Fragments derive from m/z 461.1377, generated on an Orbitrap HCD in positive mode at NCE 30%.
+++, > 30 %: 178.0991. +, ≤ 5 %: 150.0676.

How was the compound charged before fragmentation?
[M+H]+
Monoisotopic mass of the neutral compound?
460.1304
Chemical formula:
C22H24N2O7S
Main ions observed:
178.0991 C11H14O2+; 150.0676 C9H10O2+
2D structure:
CCOc1cc(C(CS(C)(=O)=O)N2C(=O)c3cccc(NC(C)=O)c3C2=O)ccc1OC
Putative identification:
Apremilast
